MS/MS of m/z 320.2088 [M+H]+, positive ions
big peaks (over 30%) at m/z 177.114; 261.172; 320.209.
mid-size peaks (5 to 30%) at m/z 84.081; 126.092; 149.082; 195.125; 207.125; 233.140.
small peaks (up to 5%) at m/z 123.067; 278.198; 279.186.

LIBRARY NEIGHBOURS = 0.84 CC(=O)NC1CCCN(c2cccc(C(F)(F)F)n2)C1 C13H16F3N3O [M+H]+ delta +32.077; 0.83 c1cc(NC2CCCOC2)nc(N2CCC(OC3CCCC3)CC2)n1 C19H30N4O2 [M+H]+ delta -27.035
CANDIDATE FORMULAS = C16H25N5O2 (+2.2 ppm), C14H30N3O3P (-3.0 ppm), C15H30ClN3O2 (-3.5 ppm), C13H29N5O2S (-8.4 ppm); 12 CHNOPSFCl formulas within 10 ppm
FORMULA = C16H25N5O2
FRAGMENTS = 261.172 C14H21N4O+; 233.140 C12H17N4O+; 207.125 C10H15N4O+; 195.125 C9H15N4O+; 177.114 C9H13N4+; 149.082 C7H9N4+; 126.092 C7H12NO+; 84.081 C5H10N+
DIAGNOSTIC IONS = 84.081 = tetrahydropyridinium (piperidine type)
RDBE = 7
SMILES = CC(=O)NC1CCCN(c2nccc(NC3CCCOC3)n2)C1
INSTRUMENT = Bruker timsTOF Pro 2
COLLISION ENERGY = 40 eV
CCS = 179.4
